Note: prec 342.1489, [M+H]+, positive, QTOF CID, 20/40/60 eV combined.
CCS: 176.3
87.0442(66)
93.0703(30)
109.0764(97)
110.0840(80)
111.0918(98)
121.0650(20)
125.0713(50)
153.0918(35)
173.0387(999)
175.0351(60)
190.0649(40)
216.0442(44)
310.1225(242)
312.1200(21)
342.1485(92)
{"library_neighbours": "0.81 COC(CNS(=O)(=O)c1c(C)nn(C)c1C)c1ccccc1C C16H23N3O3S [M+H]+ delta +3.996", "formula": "C15H23N3O4S", "precursor_ion": "C15H24N3O4S+", "fragments": "310.1225 C14H20N3O3S+; 111.0918 C6H11N2+; 110.0840 C6H10N2+; 109.0764 C6H9N2+; 87.0442 C4H7O2+", "groups": "ester, methoxy, sulfonamide, pyrazole", "smiles": "COC(=O)C1C2CCC(C2)C1NS(=O)(=O)c1c(C)nn(C)c1C"}
